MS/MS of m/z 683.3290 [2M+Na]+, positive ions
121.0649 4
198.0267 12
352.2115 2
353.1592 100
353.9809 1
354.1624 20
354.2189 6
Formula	C17H22N4O3
Fragments	353.1592 C17H22N4NaO3+, 198.0267 C8H5N3NaO2+, 121.0649 C8H9O+
Smiles	C1OCCN(C(=O)c2cc(Cn3cccn3)on2)C1CC1CCC1
Name	3-(cyclobutylmethyl)-4-{5-[(1H-pyrazol-1-yl)methyl]-1,2-oxazole-3-carbonyl}morpholine
Instrument	Bruker timsTOF Pro 2
Collision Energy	40 eV
Ccs	261.5
